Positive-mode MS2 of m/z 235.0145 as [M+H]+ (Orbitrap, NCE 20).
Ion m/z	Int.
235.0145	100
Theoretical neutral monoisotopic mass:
234.0075
Formula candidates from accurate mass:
C8H5F3N2OS (-1.0 ppm), C11H4F2N2S (+3.8 ppm), C11H7O4P (-4.2 ppm), C12H7ClO3 (-4.9 ppm); 13 CHNOPSFCl formulas within 5 ppm
Top-ranked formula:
C8H5F3N2OS
State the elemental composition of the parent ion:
C8H6F3N2OS+
